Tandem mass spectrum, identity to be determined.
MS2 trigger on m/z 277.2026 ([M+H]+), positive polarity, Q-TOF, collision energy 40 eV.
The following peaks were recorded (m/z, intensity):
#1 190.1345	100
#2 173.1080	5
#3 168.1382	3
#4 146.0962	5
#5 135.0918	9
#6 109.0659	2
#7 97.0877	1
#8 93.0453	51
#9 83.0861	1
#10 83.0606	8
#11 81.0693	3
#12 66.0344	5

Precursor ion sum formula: C15H25N4O+. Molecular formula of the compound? C15H24N4O. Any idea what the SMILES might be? CCCNC(=O)C1(NCc2cncnc2)CCCCC1.
